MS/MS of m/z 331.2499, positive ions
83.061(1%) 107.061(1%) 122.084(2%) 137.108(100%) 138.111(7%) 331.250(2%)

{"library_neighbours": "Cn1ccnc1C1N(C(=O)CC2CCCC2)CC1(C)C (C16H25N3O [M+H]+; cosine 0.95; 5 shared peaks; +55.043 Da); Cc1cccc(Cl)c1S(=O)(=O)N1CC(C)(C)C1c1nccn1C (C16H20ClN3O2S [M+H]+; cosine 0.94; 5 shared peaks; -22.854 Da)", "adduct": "[M+H]+", "formula": "C19H30N4O", "fragments": "137.108 C8H13N2+", "smiles": "C(NC(=O)N1CC(C)(C)C1c1nccn1C)C(C)(C)C1=CCCC1", "instrument": "Bruker timsTOF Pro 2", "collision_energy": "stepped 20/40/60 eV", "ccs": "186.1"}
